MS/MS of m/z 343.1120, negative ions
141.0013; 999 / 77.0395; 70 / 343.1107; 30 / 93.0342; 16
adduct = [M-H]-
formula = C18H20N2O3S
fragments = 141.0013 C6H5O2S-; 77.0395 C6H5-
smiles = O=C(Nc1ccccc1CS(=O)(=O)c1ccccc1)C1CCNC1
name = N-{2-[(benzenesulfonyl)methyl]phenyl}pyrrolidine-3-carboxamide
instrument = Bruker timsTOF Pro 2
collision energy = stepped 20/40/60 eV
ccs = 183.8
